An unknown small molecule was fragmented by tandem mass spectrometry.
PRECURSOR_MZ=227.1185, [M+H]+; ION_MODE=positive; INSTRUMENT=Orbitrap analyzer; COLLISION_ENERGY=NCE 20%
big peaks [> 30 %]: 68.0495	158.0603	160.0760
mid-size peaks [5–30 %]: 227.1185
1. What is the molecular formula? C14H14N2O
2. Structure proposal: C#CCN(C)Cc1ccc(O)c2ncccc12
